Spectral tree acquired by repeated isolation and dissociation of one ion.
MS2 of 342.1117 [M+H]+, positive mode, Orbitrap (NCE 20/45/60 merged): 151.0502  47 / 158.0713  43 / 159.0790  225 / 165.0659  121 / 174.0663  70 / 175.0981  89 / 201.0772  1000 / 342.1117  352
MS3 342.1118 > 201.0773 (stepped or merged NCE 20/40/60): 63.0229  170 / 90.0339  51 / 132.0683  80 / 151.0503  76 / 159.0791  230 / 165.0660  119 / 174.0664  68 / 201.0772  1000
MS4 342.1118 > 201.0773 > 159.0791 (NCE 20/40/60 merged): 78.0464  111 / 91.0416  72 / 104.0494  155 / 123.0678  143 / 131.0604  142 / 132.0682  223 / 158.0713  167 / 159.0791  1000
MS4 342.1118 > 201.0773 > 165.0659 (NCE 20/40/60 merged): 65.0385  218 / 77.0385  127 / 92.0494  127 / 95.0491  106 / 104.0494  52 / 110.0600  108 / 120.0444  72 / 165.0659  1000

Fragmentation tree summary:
C17H17ClN5O+ -(C7H8ClN)-> C10H9N4O+ -(CNO)-> C9H9N3+
1. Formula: C17H16ClN5O
2. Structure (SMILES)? O=C(NCc1cccc(Cl)c1)NCc1ccnc(-n2ccnc2)c1
